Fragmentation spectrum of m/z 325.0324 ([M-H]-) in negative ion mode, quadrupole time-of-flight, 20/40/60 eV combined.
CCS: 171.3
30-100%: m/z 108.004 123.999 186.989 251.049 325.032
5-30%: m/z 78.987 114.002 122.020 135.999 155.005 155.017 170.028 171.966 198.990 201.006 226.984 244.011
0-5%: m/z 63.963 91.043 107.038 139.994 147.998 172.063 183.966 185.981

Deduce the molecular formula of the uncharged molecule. C13H14N2O4S2
Ion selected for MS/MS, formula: C13H13N2O4S2-
What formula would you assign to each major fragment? 186.989 C7H7O2S2-, 171.966 C6H4O2S2-, 123.999 C6H4OS-, 122.020 C7H6S-, 108.004 C6H4S-
What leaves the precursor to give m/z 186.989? C6H6N2O2
Ring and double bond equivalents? 8
Groups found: amide, sulfone, thioether, benzene ring
Tentative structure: Cc1cc(NC(=O)CSc2ccc(S(C)(=O)=O)cc2)on1
